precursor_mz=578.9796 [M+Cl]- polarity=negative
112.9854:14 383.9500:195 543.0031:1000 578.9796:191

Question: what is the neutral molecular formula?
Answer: C18H18ClIN6O4
Question: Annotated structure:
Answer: C(Nc1nc(Cl)nc2c1ncn2C1OC(C(=O)NC)C(O)C1O)c1cccc(I)c1
Question: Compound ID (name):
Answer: 2-Cl-IB-Meca
Question: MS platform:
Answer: Orbitrap ID-X
Question: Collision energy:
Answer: 15% (normalized)
